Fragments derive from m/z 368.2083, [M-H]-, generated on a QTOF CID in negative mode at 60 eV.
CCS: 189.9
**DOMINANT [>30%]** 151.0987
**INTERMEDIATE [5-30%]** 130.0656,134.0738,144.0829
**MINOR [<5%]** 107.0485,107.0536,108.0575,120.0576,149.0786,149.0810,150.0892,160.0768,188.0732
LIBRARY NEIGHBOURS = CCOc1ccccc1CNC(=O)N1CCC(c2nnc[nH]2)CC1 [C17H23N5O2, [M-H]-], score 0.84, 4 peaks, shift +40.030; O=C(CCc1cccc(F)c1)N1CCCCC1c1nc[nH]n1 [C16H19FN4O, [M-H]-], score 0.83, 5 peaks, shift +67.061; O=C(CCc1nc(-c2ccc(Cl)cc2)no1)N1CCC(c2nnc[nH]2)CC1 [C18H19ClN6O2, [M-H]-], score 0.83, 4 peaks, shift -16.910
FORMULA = C20H27N5O2
PRECURSOR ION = C20H26N5O2-
FRAGMENTS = 151.0987 C7H11N4-; 144.0829 C10H10N-; 130.0656 C9H8N-
NAME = N-{2-[4-(4-ethyl-4H-1,2,4-triazol-3-yl)piperidin-1-yl]-2-oxoethyl}-3,5-dimethylbenzamide
SMILES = CCn1cnnc1C1CCN(C(=O)CNC(=O)c2cc(C)cc(C)c2)CC1
